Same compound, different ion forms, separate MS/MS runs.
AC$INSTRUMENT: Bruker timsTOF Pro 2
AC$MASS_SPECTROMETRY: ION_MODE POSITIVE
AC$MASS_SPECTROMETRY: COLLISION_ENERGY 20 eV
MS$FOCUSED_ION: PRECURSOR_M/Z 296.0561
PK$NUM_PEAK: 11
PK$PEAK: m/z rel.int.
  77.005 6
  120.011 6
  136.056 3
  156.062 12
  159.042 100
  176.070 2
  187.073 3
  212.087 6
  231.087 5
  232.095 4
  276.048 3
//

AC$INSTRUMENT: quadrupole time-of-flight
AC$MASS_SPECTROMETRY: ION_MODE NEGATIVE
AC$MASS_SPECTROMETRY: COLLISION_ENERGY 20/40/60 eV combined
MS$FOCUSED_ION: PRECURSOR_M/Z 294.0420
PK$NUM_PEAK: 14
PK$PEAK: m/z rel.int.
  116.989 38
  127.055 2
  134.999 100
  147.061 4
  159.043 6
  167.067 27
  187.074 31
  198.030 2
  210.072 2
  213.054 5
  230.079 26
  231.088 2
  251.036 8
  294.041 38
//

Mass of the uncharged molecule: 295.0488 from 296.0561 as [M+H]+, 295.0493 from 294.0420 as [M-H]-.
FORMULA	C11H12F3NO3S
FRAGMENTS	from the [M-H]- precursor, 251.036 C10H10F3O2S-; 159.043 C8H6F3-; 134.999 C3H5NO3S-; 116.989 C3H3NO2S-
SMILES	CC(C(N)=O)S(=O)(=O)Cc1cccc(C(F)(F)F)c1
